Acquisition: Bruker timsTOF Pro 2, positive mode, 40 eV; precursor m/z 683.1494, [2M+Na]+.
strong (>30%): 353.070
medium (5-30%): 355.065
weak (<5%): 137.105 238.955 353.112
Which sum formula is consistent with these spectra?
C14H19ClN2O3S
Molecular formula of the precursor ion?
C28H38Cl2N4NaO6S2+
Rings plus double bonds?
6
What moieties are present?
amide, sulfone, secondary amine, benzene ring, pyrrolidine, aryl chloride
Name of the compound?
2-(4-chlorobenzenesulfonyl)-1-{3-[(methylamino)methyl]pyrrolidin-1-yl}ethan-1-one
Proposed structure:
CNCC1CCN(C(=O)CS(=O)(=O)c2ccc(Cl)cc2)C1
